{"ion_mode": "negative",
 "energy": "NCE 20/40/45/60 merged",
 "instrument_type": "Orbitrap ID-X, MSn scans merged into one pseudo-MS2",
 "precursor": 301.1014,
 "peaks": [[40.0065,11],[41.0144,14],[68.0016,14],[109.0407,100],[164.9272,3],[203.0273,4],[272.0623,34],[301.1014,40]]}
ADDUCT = [M-H]-
FORMULA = C16H18N2O2S
SMILES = CCOc1ccc(-c2nc(NC(=O)C3CC3)sc2C)cc1
